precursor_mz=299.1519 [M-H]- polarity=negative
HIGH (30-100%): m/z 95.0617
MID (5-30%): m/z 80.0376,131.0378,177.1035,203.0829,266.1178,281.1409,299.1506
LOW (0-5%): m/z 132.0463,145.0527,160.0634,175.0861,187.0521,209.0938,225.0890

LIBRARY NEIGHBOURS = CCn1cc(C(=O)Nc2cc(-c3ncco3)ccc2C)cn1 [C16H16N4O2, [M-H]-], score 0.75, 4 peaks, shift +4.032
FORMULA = C16H20N4O2
SMILES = Cc1ccc(C(=O)N(C)C)cc1NC(=O)c1cnn(C)c1C
NAME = N-[5-(dimethylcarbamoyl)-2-methylphenyl]-1,5-dimethyl-1H-pyrazole-4-carboxamide
INSTRUMENT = Bruker timsTOF Pro 2
COLLISION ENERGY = 40 eV
CCS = 179.8
